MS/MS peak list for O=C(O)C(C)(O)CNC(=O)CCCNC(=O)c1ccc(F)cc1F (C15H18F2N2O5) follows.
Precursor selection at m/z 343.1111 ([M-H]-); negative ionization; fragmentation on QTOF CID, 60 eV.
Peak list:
S (30-100%): 93.015,113.021 | M (5-30%): 73.008,118.051 | W (0-5%): 72.044,84.046,100.041
CCS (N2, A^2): 173.4
